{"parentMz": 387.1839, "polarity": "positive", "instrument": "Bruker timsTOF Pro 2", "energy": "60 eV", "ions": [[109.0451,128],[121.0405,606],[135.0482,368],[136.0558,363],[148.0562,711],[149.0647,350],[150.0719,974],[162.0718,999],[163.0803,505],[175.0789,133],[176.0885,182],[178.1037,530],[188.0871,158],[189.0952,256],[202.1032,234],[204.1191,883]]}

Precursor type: [M+H]+
Give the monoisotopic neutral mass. 386.1754
Elemental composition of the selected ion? C20H24FN4O3+
Which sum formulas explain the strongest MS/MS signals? 204.1191 C13H15FN+; 162.0718 C10H9FN+; 150.0719 C9H9FN+
Assignment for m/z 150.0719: C9H9FN+
Name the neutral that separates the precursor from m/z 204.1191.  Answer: C7H9N3O3
Notable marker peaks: 109.0451 = fluorobenzyl
Based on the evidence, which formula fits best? C20H23FN4O3
What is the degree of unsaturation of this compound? 11
Present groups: amide; alcohol; aniline nitrogen; benzene ring; pyridine; piperidine; aryl fluoride
Proposed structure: CC(NC(=O)c1ccc(C(N)=O)cn1)c1cc(F)ccc1N1CCC(O)CC1
